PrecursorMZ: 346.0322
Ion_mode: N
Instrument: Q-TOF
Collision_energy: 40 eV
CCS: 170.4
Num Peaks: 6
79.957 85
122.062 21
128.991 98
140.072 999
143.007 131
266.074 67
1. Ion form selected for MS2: [M-H]-
2. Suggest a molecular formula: C14H15ClFNO4S
3. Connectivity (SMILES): O=C(O)C1CC2CCC1N2S(=O)(=O)Cc1ccc(Cl)c(F)c1
4. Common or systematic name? 7-[(4-chloro-3-fluorophenyl)methanesulfonyl]-7-azabicyclo[2.2.1]heptane-2-carboxylic acid
